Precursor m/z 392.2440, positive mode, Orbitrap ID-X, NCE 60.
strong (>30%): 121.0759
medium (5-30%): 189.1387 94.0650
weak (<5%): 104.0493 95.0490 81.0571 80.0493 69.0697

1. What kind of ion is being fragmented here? [M+H]+
2. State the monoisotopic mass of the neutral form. 391.2372
3. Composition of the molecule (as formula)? C23H29N5O
4. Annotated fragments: 189.1387 C12H17N2+, 121.0759 C7H9N2+, 94.0650 C6H8N+
5. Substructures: nitrile, urea, benzene ring, pyrazole
6. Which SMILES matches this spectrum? CC(C)(C#N)c1ccc(NC(=O)NC2CCCc3cn(C4CCCC4)nc32)cc1
